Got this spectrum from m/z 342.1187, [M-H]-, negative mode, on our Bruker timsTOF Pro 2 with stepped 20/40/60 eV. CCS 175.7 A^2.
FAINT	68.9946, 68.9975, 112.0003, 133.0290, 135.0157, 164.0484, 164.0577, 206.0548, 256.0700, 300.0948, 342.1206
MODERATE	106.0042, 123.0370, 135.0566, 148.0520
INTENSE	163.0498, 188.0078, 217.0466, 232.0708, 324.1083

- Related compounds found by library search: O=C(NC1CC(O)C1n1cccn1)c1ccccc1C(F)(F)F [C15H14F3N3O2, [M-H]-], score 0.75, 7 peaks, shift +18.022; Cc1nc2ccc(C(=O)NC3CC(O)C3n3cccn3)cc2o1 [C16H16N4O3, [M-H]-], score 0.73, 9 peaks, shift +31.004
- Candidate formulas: C14H16F3N5O2 (+1.1 ppm), C9H19F6N5S (-1.6 ppm), C11H20ClF6N3 (+2.9 ppm), C13H20F3NO6 (+5.0 ppm), C13H22N5O2PS (+8.1 ppm); 60 CHNOPSFCl formulas within 10 ppm
- Which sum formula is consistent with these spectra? C14H16F3N5O2
- Give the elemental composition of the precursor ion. C14H15F3N5O2-
- Determine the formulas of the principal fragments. 324.1083 C14H13F3N5O-; 232.0708 C9H9F3N3O-; 206.0548 C7H7F3N3O-; 188.0078 C6HF3N3O-; 163.0498 C6H6F3N2-; 148.0520 C7H6N3O-; 135.0566 C7H7N2O-; 123.0370 C6H4FN2-
- Structure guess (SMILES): CCn1cc(C(=O)NC2CC(O)C2n2cccn2)c(C(F)(F)F)n1
- Compound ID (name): 1-ethyl-N-[(1S,2R,3R)-3-hydroxy-2-(1H-pyrazol-1-yl)cyclobutyl]-3-(trifluoromethyl)-1H-pyrazole-4-carboxamide
